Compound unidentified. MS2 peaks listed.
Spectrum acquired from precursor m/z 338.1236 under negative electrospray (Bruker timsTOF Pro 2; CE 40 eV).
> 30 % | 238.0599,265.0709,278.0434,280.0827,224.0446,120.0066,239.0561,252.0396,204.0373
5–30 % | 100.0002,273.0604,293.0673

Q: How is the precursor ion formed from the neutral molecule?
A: [M-H]-
Q: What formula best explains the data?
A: C15H16F3N5O
Q: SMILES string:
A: CC(Nc1cc(C(F)(F)F)nc(-c2ccncc2)n1)C(=O)N(C)C
